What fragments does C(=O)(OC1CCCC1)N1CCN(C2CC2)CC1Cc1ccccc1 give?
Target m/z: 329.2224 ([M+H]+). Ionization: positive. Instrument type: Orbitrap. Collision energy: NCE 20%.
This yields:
M 5–30 %	126.1151
S > 30 %	217.1699 / 261.1596 / 329.2224
